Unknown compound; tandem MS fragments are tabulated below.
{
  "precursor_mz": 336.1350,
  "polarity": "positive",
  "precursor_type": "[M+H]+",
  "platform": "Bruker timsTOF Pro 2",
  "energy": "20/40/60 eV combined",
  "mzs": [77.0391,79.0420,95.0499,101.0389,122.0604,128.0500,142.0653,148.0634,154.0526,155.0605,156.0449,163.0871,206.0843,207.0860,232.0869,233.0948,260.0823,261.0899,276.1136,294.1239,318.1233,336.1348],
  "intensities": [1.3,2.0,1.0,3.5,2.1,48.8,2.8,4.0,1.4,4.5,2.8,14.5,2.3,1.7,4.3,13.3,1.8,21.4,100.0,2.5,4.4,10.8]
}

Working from [M+H]+: M = 336.1350 - 1.0073 = 335.1277 Da.
Accurate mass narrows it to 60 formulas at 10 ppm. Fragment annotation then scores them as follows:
C19H17N3O3 +2.2 ppm, 97%
C9H15F2N9O3 +3.4 ppm, 78%
C14H18ClN7O +4.7 ppm, 82%
C13H18N7O2P +5.3 ppm, 92%
C19H17F4N -5.9 ppm, 84%
We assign C19H17N3O3, which fits the MS/MS peaks best (+2.2 ppm; RDBE = 13).
Explaining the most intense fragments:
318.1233 C19H16N3O2+, loss of water (H2O)
276.1136 C17H14N3O+, loss of C2H4O2
232.0869 C15H10N3+, loss of C4H8O3
163.0871 C9H11N2O+, loss of C10H7NO2
155.0605 C10H7N2+, loss of C9H11NO3
148.0634 C8H8N2O+, loss of C11H10NO2
128.0500 C9H6N+, loss of C10H12N2O3
For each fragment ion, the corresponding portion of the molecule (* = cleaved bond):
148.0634 *Nc1cc(*)ccc1NC(C)=O
128.0500 *c1nccc2ccccc12
The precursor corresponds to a C19H17N3O3 species with structure COc1ccc(NC(C)=O)c(NC(=O)c2nccc3ccccc23)c1.
